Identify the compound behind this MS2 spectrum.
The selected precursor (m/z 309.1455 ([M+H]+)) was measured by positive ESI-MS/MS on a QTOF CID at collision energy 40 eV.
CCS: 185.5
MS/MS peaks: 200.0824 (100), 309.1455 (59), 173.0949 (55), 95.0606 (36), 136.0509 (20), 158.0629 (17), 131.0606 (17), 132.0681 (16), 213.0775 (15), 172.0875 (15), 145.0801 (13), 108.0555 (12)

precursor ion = C16H17N6O+
formula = C16H16N6O
rdbe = 12
smiles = Cc1cc(C)n(-c2ccc(C(=O)Nc3ccc(N)nc3)cn2)n1
name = N-(6-aminopyridin-3-yl)-6-(3,5-dimethyl-1H-pyrazol-1-yl)pyridine-3-carboxamide
